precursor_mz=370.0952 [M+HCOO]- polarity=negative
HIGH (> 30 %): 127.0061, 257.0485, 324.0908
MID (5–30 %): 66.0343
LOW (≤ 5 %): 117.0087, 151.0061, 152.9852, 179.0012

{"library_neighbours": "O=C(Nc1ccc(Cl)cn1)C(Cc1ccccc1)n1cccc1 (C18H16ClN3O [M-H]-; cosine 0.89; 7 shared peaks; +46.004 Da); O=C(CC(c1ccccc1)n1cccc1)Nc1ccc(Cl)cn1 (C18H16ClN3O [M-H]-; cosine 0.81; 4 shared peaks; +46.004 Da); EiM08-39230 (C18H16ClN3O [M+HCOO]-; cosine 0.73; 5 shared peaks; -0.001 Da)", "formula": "C18H16ClN3O", "fragments": "324.0908 C18H15ClN3O-, 257.0485 C14H10ClN2O-, 127.0061 C5H4ClN2-", "groups": "amide; benzene ring; pyridine; aryl chloride", "smiles": "O=C(Nc1ccc(Cl)nc1)C(Cc1ccccc1)n1cccc1", "instrument": "Orbitrap ID-X", "collision_energy": "NCE 20/30/60 merged"}
